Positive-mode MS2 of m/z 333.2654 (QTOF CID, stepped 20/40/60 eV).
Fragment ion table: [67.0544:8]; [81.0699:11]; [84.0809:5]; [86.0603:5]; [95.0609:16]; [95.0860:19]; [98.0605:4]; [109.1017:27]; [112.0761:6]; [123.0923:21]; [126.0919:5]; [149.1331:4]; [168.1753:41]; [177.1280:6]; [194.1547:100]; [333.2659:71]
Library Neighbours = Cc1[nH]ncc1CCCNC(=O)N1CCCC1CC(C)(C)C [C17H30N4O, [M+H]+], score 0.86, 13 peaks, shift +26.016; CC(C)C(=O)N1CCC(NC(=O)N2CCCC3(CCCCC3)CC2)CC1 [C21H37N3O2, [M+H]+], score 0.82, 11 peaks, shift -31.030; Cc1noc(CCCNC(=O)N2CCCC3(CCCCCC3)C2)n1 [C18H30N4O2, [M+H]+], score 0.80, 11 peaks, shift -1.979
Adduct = [M+H]+
Candidate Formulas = C19H32N4O (+1.5 ppm), C17H37N2O2P (-3.4 ppm), C18H36O5 (+5.6 ppm), C16H36N4OS (-8.6 ppm); 9 CHNOPSFCl formulas within 10 ppm
Formula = C19H32N4O
Rdbe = 6
Smiles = CC(Cc1cnn(C)c1)NC(=O)N1CCCC2(CCCCC2)CC1
